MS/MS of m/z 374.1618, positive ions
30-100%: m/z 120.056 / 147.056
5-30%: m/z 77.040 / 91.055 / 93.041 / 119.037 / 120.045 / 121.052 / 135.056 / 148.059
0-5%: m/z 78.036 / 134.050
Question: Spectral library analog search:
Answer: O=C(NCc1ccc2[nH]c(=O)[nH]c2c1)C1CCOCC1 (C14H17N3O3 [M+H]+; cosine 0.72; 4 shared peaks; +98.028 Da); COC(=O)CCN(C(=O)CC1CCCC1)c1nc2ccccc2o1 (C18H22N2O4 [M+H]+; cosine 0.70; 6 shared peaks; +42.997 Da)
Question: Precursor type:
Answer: [M+H]+
Question: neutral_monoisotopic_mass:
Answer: 373.1539
Question: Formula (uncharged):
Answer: C21H19N5O2
Question: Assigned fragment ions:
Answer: 147.056 C8H7N2O+, 120.056 C6H6N3+, 77.040 C6H5+
Question: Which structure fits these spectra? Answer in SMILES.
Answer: C1CN(c2nc3ccccc3o2)CCC12CC2c1nc(-c2cccnc2)no1
Question: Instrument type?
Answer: Bruker timsTOF Pro 2
Question: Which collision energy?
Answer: 60 eV
Question: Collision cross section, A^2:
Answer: 187.9
